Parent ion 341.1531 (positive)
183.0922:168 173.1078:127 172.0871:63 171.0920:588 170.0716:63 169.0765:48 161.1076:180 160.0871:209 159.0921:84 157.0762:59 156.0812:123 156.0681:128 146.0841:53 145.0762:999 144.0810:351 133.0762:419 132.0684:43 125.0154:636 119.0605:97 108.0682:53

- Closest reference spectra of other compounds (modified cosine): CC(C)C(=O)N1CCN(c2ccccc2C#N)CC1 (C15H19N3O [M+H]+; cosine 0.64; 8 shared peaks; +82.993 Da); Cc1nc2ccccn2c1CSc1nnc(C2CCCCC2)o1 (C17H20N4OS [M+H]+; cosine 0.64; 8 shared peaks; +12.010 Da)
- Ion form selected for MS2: [M+H]+
- What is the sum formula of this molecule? C19H21ClN4
- Peak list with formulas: 171.0920 C11H11N2+; 145.0762 C9H9N2+; 144.0810 C10H10N+; 133.0762 C8H9N2+; 125.0154 C7H6Cl+
- Number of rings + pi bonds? 11
- Annotation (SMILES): Clc1cccc(CN=C2Nc3ccccc3NC23CCNCC3)c1
- Library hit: Liproxstatin-1
- MS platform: Orbitrap ID-X
- CE: NCE 60%
